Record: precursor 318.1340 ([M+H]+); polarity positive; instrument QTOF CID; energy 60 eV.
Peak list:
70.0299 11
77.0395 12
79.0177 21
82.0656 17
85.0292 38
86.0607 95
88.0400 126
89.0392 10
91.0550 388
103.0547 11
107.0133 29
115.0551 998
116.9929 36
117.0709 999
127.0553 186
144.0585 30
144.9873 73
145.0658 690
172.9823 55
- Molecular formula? C17H19NO5
- What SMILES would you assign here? CC(C(=O)N1CCOC(CC(=O)O)C1)c1cc2ccccc2o1
